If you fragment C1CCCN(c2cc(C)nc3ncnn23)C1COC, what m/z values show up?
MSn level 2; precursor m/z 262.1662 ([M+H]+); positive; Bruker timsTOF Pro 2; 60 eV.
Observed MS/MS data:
176.0945:9[C8H10N5+] 162.0785:25[C7H8N5+] 150.0781:13[C6H8N5+] 134.0595:55 122.0592:16 109.0644:18[C7H9O+] 109.0517:100 108.0561:20 107.0486:14 82.0534:10 79.0551:12[C6H7+] 77.0400:10[C6H5+]
